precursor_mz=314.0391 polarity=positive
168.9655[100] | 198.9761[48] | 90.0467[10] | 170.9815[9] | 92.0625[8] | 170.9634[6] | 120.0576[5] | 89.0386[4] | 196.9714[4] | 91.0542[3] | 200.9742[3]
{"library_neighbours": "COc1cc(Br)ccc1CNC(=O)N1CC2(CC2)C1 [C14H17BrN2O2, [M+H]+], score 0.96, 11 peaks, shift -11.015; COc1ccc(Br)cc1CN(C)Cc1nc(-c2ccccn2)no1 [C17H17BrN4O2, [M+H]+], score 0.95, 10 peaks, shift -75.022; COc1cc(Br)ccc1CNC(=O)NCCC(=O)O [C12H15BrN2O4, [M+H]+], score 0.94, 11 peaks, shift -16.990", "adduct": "[M+H]+", "neutral_mass": "313.0314", "formula": "C13H16BrNO3", "fragments": "198.9761 C8H8BrO+, 170.9815 C7H8Br+, 168.9655 C7H6Br+, 120.0576 C8H8O+, 92.0625 C7H8+, 91.0542 C7H7+, 90.0467 C7H6+, 89.0386 C7H5+", "diagnostic_ions": "91.0542 = benzyl/tropylium", "groups": "carboxylic acid; methoxy; tertiary amine; benzene ring; pyrrolidine; aryl bromide", "smiles": "COc1ccc(Br)cc1CN1CCCC1C(=O)O", "instrument": "Bruker timsTOF Pro 2", "collision_energy": "40 eV", "ccs": "159.9"}
